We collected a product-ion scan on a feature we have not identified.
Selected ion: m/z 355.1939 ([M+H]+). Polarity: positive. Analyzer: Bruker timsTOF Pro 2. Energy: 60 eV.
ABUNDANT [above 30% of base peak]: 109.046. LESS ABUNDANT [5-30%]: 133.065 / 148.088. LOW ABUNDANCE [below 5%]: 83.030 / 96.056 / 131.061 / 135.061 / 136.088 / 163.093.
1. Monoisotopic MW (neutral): 354.1856
2. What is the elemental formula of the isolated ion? C20H24FN4O+
3. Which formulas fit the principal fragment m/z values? 163.093 C11H12F+; 133.065 C9H9O+; 109.046 C7H6F+
4. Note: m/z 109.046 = C7H6F+
5. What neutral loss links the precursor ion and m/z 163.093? C9H12N4O
6. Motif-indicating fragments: 109.046 = fluorobenzyl
7. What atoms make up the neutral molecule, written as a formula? C20H23FN4O
8. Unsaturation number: 11
9. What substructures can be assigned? amide; benzene ring; pyrrolidine; aryl fluoride
10. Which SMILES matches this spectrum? Nc1ccc(C2CCCN2C(=O)C2(c3ccccc3F)CCCC2)nn1
